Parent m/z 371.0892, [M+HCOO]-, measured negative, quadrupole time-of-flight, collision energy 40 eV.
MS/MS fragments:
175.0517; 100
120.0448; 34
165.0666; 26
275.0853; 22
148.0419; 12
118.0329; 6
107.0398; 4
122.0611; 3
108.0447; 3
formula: C15H16F2N2O2S
smiles: O=C(CNc1ccccc1OC(F)F)NCCc1cccs1
